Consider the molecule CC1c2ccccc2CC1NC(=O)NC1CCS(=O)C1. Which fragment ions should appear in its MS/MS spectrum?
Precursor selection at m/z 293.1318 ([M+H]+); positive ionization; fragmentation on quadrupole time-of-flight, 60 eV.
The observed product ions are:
BEGIN PEAKS
68.0507[2%] C4H6N+
69.0580[5%] C4H7N+
70.0656[3%] C4H8N+
74.0067[5%] C2H4NS+
85.0110[67%] C4H5S+
91.0547[100%] C7H7+
92.0168[6%] C2H6NOS+
102.0376[24%] C4H8NS+
103.0216[23%] C4H7OS+
103.0543[2%] C8H7+
115.0546[13%] C9H7+
116.0621[20%] C9H8+
120.0479[22%] C4H10NOS+
128.0628[3%] C10H8+
129.0702[12%] C10H9+
131.0857[43%] C10H11+
END PEAKS
